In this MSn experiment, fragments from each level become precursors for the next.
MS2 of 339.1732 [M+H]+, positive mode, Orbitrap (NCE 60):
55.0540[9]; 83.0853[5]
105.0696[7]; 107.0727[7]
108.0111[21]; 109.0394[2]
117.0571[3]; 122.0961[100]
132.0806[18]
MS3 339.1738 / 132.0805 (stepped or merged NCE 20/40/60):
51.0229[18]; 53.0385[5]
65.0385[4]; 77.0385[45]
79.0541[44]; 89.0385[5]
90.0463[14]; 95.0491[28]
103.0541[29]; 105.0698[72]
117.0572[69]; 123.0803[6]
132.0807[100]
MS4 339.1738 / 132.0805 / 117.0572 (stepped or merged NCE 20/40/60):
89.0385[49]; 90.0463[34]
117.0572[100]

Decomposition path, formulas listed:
C17H27N2O3S+, minus C8H17NO3S gives C9H10N+, minus CH3 gives C8H7N+
FORMULA	C17H26N2O3S
SMILES	C1(N(CC(=O)Nc2cc(C)ccc2C)S(C)(=O)=O)CCCCC1
